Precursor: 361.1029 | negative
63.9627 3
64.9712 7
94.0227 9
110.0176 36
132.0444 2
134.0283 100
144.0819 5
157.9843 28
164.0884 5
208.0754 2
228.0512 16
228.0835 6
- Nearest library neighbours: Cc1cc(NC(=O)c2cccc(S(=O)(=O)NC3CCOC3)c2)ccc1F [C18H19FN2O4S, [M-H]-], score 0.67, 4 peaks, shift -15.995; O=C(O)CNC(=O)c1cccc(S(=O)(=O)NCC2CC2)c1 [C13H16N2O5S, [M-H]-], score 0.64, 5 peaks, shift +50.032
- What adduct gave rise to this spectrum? [M-H]-
- what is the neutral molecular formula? C18H19FN2O3S
- Main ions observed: 228.0512 C10H11FNO2S-; 157.9843 C6H3FO2S-; 134.0283 C4H8NO2S-; 94.0227 C6H3F-; 64.9712 HO2S-
- Precursor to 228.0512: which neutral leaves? C8H7NO
- Molecular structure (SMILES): O=C(NCc1ccccc1)c1ccc(F)c(S(=O)(=O)N2CCCC2)c1
- Instrument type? Bruker timsTOF Pro 2
- CE: 40 eV
- CCS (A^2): 184.2
